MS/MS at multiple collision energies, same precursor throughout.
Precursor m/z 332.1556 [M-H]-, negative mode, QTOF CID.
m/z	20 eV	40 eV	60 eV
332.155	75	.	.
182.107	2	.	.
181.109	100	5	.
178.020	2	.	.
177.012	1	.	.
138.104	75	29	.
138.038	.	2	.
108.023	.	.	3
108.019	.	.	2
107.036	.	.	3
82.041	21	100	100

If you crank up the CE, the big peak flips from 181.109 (C8H13N4O-) to 82.041 (C3H4N3-).
Q: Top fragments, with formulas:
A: 181.109 C8H13N4O-, 138.104 C7H12N3-, 82.041 C3H4N3-
Q: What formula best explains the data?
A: C16H23N5OS
Q: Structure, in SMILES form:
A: CC(C)(C)n1nccc1NC(=O)NCCc1nc2c(s1)CCC2
